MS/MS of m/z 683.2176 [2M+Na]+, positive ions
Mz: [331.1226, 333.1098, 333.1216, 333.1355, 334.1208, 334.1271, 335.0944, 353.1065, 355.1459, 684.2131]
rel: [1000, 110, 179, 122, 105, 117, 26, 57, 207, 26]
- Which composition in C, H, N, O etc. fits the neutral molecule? C15H20ClFN2O3
- Instrument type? Bruker timsTOF Pro 2
- Which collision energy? 20 eV
- CCS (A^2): 235.3
